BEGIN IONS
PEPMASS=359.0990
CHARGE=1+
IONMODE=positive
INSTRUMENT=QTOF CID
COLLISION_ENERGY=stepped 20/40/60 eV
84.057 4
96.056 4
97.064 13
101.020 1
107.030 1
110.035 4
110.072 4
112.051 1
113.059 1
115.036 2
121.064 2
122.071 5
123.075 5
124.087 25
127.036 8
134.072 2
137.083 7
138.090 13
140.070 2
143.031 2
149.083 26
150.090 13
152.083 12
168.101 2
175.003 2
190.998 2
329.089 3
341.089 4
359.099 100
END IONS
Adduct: [M+H]+
Neutral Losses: H2O (water) to 341.089
Formula: C14H16F2N4O3S
Smiles: Cc1n[nH]c(C2OCCC2NS(=O)(=O)c2cc(F)c(C)cc2F)n1
